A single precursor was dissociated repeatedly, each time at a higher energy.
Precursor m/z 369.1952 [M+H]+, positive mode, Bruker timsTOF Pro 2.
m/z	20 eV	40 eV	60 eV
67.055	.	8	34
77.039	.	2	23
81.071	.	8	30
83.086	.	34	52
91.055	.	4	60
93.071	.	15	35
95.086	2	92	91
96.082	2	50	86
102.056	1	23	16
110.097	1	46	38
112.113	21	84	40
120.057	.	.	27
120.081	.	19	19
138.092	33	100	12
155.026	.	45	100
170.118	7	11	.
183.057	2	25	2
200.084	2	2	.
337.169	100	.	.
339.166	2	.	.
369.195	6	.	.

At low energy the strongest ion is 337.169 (C18H26ClN2O2+), but at high energy 155.026 (C8H8ClO+) outgrows it.
1. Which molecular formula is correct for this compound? C19H29ClN2O3
2. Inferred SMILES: CCOc1ccc(Cl)cc1CCNC(=O)N1CCCC(C)(OC)CC1
